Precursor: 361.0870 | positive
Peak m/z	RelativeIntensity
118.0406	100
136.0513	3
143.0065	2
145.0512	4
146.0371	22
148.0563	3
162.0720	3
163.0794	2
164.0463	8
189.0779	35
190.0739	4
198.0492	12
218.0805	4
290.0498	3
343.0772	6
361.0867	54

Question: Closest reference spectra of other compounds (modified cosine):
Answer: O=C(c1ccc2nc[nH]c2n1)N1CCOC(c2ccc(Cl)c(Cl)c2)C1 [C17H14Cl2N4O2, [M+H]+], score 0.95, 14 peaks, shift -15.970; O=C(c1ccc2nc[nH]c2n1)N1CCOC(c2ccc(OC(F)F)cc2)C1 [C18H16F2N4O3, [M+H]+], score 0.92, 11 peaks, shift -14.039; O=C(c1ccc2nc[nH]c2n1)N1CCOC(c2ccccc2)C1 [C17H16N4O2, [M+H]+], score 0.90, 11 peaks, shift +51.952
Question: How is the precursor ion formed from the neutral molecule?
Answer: [M+H]+
Question: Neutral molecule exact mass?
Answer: 360.0789
Question: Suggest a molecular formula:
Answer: C17H14ClFN4O2
Question: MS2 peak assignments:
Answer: 343.0772 C17H13ClFN4O+, 198.0492 C10H10ClFN+, 145.0512 C7H5N4+
Question: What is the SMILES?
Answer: O=C(c1ccc2nc[nH]c2n1)N1CCOC(c2ccc(F)cc2Cl)C1
Question: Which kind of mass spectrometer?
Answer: Bruker timsTOF Pro 2
Question: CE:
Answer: stepped 20/40/60 eV
Question: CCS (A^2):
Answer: 182.5
